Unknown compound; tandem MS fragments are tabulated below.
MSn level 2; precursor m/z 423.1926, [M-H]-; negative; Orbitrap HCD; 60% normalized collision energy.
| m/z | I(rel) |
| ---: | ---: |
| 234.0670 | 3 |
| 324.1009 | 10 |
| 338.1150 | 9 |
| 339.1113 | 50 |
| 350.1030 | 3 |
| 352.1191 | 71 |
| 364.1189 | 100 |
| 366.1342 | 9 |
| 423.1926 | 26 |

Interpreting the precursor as [M-H]- gives M = 423.1926 + 1.0073, i.e. 424.1999 Da.
Formula: C25H24N6O, -3.0 ppm, RDBE 17 (one of 64 candidates at 5 ppm).
Major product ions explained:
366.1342 C22H16N5O-, loss of C3H7N
364.1189 C22H14N5O-, loss of C3H9N
352.1191 C21H14N5O-, loss of C4H9N
339.1113 C20H13N5O-, loss of C5H10N
338.1150 C21H14N4O-, loss of C4H9N2
324.1009 C20H12N4O-, loss of C5H11N2
For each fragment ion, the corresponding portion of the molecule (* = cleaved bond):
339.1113 *N(*)c1ccc2nc(-c3ccc4nc(-c5ccc(O)cc5)[nH]c4c3)[nH]c2c1
324.1009 *c1ccc2nc(-c3ccc4nc(-c5ccc(O)cc5)[nH]c4c3)[nH]c2c1
Verdict: Pibenzimol, formula C25H24N6O, SMILES CN1CCN(c2ccc3nc(-c4ccc5nc(-c6ccc(O)cc6)[nH]c5c4)[nH]c3c2)CC1.
Compound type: Organoheterocyclic compounds > Benzimidazoles > Phenylbenzimidazoles
